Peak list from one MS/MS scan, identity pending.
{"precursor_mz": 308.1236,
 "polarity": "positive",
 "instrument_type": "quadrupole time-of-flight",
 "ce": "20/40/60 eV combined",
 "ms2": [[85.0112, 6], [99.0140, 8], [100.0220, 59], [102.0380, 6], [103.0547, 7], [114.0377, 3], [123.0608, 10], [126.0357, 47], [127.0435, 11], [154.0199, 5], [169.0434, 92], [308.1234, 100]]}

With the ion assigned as [M+H]+, the free molecule has mass 308.1236 - 1.0073 = 307.1163.
Only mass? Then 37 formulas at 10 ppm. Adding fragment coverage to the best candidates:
C13H23FNO2PS -2.6 ppm, 100%
C15H18FN3OS +2.8 ppm, 100%
C8H15F2N9S +7.8 ppm, 100%
The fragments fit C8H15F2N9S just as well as C15H18FN3OS, but the true formula is C15H18FN3OS (+2.8 ppm, RDBE 8).
Observed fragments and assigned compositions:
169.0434 C7H9N2OS+, loss of C8H10FN
123.0608 C8H8F+, loss of C7H11N3OS
103.0547 C8H7+, loss of C7H12FN3OS
100.0220 C4H6NS+, loss of C11H13FN2O
99.0140 C4H5NS+, loss of C11H14FN2O
Bond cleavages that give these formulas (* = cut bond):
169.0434 *C(=O)NC(C)c1cnc(C)s1
123.0608 *C(C)c1ccc(F)cc1
103.0547 *c1ccc(C(*)C)cc1
100.0220 *c1cnc(C)s1
Record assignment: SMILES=Cc1ncc(C(C)NC(=O)NC(C)c2ccc(F)cc2)s1; formula=C15H18FN3OS
